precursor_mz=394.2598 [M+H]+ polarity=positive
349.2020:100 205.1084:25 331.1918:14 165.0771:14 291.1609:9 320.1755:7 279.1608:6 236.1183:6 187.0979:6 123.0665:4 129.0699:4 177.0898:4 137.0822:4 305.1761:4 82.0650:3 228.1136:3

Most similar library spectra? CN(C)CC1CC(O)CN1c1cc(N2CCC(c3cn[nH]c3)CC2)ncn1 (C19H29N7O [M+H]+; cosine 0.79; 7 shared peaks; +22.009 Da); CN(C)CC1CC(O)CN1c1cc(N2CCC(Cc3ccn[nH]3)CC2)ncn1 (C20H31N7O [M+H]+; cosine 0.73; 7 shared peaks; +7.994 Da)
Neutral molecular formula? C23H31N5O
Annotated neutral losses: C2H7N (dimethylamine or ethylamine) to 349.2020
Structure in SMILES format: CN(C)CC1CC(O)CN1c1cc(N2CCC(=Cc3ccccc3)CC2)ncn1
Instrument: Orbitrap ID-X
Which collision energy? NCE 60
